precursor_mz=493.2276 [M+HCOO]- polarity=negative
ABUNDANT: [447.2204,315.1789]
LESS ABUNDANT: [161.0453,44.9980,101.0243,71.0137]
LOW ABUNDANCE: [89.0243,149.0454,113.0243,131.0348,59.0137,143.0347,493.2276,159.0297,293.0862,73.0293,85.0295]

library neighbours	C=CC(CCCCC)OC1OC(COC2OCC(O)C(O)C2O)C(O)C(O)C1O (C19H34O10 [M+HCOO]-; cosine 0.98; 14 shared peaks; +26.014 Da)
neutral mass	448.2308
formula	C21H36O10
fragments	161.0453 C6H9O5-, 101.0243 C4H5O3-, 44.9980 CHO2-
diagnostic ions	113.0243 = hexuronic-acid or hexose ring fragment; 59.0137 = acetate or sugar cross-ring ion
class	Fatty Acyls / Fatty acyl glycosides
np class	Terpenoids; Monoterpenoids
groups	alcohol, glycoside, prenyl
smiles	C=CC(C)(CCC=C(C)C)OC1OC(COC2OCC(O)C(O)C2O)C(O)C(O)C1O
name	(R)-Linalyl beta-vicianoside
reported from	Vincetoxicum mongolicum
instrument	Orbitrap ID-X
collision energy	NCE 20
